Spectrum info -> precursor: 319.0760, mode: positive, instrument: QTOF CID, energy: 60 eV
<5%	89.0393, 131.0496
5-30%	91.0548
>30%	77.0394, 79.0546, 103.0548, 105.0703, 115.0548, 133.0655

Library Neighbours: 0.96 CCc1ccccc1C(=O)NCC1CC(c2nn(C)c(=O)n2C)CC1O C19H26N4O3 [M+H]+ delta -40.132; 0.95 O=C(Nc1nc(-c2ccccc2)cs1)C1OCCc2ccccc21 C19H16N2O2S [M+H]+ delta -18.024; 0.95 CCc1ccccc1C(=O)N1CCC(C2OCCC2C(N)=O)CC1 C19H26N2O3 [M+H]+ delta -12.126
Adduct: [M+H]+
Neutral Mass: 318.0674
Formula: C15H14N2O4S
Precursor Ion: C15H15N2O4S+
Diagnostic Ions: 91.0548 = benzyl/tropylium, 77.0394 = phenyl
Smiles: O=C(O)c1csc(CNC(=O)C2OCCc3ccccc32)n1
